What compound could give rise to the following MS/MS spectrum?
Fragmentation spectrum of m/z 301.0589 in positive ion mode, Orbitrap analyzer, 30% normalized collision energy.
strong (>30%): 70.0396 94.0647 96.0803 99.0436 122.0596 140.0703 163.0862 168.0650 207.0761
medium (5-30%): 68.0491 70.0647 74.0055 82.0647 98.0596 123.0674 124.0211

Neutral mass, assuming [M+H]+: 301.0589 - 1.0073 = 300.0516 Da.
Mass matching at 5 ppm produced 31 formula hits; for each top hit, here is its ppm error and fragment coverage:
C9H15F2N2O3PS +2.4 ppm, 89%
C8H14F2N4O2S2 -3.3 ppm, 94%
C10H12N4O5S -4.1 ppm, 100%
C10H12N4O5S explains the most fragment signal, so it is taken as the formula (-4.1 ppm, 7 rings plus double bonds).
Explaining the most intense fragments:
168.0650 C8H10NO3+, loss of C2H3N3O2S
140.0703 C7H10NO2+, loss of C3H3N3O3S
122.0596 C7H8NO+, loss of C3H5N3O4S
99.0436 C5H7O2+, loss of C5H6N4O3S
70.0396 C2H4N3+, loss of C8H9NO5S
68.0491 C4H6N+, loss of C6H7N3O5S
Likely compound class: Organic acids and derivatives > Carboxylic acids and derivatives > Amino acids, peptides, and analogues
The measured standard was Tazobactam (C10H12N4O5S), SMILES CC1(Cn2ccnn2)C(C(=O)O)N2C(=O)CC2S1(=O)=O.
